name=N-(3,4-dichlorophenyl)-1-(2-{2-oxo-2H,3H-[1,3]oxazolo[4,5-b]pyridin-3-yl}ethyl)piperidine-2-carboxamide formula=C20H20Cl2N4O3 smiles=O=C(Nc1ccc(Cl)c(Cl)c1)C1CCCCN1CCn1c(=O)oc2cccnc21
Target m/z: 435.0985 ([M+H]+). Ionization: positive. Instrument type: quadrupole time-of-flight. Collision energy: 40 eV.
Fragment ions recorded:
246.1242 999
110.0970 154
163.0510 138
Ion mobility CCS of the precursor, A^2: 196.4
